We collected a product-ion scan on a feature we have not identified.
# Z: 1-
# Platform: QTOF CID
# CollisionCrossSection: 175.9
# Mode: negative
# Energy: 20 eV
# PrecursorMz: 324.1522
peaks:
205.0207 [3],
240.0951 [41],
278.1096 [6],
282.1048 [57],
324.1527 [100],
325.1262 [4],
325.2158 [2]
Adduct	[M-H]-
Formula	C19H20FN3O
Smiles	CC(=O)Nc1c(C)cccc1-c1nc2ccc(F)cc2n1C(C)C
